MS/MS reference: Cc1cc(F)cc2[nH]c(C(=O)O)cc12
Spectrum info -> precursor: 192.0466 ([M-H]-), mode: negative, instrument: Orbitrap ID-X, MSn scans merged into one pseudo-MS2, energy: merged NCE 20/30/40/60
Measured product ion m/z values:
[113.0270, 3%]
[128.0504, 7%]
[133.0331, 3%]
[147.0487, 8%]
[148.0565, 100%]
[192.0465, 2%]
